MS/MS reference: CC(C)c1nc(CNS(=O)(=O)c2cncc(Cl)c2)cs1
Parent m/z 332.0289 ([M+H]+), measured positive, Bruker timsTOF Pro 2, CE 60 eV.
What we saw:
70.066 54
70.996 999
98.006 43 C4H4NS+
107.073 26
140.053 233 C7H10NS+
Ion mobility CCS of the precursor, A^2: 174.5
